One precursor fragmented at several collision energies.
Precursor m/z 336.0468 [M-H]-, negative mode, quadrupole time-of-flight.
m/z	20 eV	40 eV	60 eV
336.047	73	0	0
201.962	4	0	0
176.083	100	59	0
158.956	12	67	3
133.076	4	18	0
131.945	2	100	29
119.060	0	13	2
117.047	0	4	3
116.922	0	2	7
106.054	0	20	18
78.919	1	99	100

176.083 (C9H10N3O-) rules the low-energy spectrum, and 78.919 (Br-) rules the high-energy one.
FRAGMENTS: 176.083 C9H10N3O-, 158.956 C4H4BrN2-, 133.076 C8H9N2-, 119.060 C7H7N2-, 106.054 C6H6N2-, 78.919 Br-
FORMULA: C13H16BrN5O
SMILES: Cn1ncc(Br)c1C(=O)N1CCCCC1c1ncc[nH]1
